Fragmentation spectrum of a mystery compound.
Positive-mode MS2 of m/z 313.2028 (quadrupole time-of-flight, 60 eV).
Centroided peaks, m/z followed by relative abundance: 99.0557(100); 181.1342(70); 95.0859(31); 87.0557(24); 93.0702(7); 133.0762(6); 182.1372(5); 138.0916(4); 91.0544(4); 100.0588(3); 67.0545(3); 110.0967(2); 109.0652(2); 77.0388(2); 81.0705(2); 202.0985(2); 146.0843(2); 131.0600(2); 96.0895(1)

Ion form [M+H]+; neutral M computed as 313.2028 - 1.0073 = 312.1955.
Elemental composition C18H24N4O (+1.6 ppm, RDBE 9), picked from 20 formulas within 10 ppm.
Taking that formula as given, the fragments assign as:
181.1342 C10H17N2O+, loss of C8H8N2
138.0916 C8H12NO+, loss of C10H13N3
133.0762 C8H9N2+, loss of C10H16N2O
99.0557 C4H7N2O+, loss of C14H18N2
95.0859 C7H11+, loss of C11H14N4O
93.0702 C7H9+, loss of C11H16N4O
87.0557 C3H7N2O+, loss of C15H18N2
Fragment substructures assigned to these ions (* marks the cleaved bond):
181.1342 *CCNC(=O)N1CCC2CCCC21
138.0916 *C(=O)N1CCC2CCCC21
133.0762 *n1c(C)nc2ccccc21
95.0859 *CCC1CCCC1*
Spectrum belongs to rac-(3aR,6aR)-N-[2-(2-methyl-1H-1,3-benzodiazol-1-yl)ethyl]-octahydrocyclopenta[b]pyrrole-1-carboxamide (C18H24N4O); structure given as c12ccccc1nc(C)n2CCNC(=O)N1CCC2CCCC21.
